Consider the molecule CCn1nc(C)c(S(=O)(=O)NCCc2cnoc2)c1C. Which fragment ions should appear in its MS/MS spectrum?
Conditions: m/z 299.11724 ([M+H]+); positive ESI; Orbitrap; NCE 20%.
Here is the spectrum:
strong (>30%): 187.05374 [C7H11N2O2S+] 299.11764 [C12H19N4O3S+]
medium (5-30%): 95.06033 [C5H7N2+] 112.06305 [C5H8N2O+] 125.10730 [C7H13N2+]
weak (<5%): 70.06507 [C4H8N+] 111.05526 [C5H7N2O+] 171.05893 [C7H11N2OS+]
